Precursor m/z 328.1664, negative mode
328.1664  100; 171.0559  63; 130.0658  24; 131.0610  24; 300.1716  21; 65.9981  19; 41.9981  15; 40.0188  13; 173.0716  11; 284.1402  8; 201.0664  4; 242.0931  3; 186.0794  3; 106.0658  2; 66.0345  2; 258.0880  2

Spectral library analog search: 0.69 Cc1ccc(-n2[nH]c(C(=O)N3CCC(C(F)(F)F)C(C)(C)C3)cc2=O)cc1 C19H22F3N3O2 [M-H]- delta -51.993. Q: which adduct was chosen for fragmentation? [M-H]-. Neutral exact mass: 329.1739. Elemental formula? C18H23N3O3. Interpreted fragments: 300.1716 C17H22N3O2-, 284.1402 C16H18N3O2-, 173.0716 C10H9N2O-, 171.0559 C10H7N2O-, 131.0610 C8H7N2-, 65.9981 C3NO-, 41.9981 CNO-, 40.0188 C2H2N-. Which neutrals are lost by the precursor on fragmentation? CO (carbon monoxide) to 300.1716. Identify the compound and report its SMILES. c1cc(C)ccc1-n1[nH]c(C(=O)N2CCOCC2(C)CC)cc1=O. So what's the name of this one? 5-(3-ethyl-3-methylmorpholine-4-carbonyl)-2-(4-methylphenyl)-2,3-dihydro-1H-pyrazol-3-one. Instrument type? Orbitrap ID-X. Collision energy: NCE 45%.
